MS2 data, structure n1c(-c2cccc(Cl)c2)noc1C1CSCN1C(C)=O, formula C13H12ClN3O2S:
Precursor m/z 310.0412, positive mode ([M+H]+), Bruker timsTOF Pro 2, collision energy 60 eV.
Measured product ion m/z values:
# mz I
1 75.023 7
2 88.022 100
3 89.021 2
4 111.000 29
5 118.053 3
6 153.023 7
CCS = 167.2
